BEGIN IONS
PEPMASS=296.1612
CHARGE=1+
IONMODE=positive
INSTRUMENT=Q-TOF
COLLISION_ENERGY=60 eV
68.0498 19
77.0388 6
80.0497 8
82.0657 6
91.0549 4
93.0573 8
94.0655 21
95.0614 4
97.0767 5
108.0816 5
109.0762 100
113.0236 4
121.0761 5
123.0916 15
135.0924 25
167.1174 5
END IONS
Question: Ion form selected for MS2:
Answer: [M+H]+
Question: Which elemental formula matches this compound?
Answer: C14H21N3O4
Question: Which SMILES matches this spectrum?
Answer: COCCn1nc(C)c(CNC(=O)C2CC2C(=O)O)c1C
Question: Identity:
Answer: 2-({[1-(2-methoxyethyl)-3,5-dimethyl-1H-pyrazol-4-yl]methyl}carbamoyl)cyclopropane-1-carboxylic acid
